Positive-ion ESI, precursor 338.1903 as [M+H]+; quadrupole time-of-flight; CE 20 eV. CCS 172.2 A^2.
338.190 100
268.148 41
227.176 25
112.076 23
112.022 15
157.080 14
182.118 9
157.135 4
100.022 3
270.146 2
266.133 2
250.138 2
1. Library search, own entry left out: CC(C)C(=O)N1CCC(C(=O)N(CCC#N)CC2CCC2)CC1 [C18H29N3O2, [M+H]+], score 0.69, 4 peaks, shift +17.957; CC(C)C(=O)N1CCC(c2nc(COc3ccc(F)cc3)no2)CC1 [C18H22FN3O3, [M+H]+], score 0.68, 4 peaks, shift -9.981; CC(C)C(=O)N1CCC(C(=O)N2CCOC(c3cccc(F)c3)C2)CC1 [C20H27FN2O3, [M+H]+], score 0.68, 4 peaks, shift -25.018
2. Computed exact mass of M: 337.1824
3. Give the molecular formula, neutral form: C17H27N3O2S
4. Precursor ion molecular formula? C17H28N3O2S+
5. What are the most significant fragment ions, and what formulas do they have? 268.148 C13H22N3OS+; 227.176 C12H23N2O2+; 182.118 C10H16NO2+; 157.135 C8H17N2O+; 157.080 C7H13N2S+; 112.076 C6H10NO+; 112.022 C5H6NS+
6. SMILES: CCN(CCc1nccs1)C(=O)C1CCN(C(=O)C(C)C)CC1
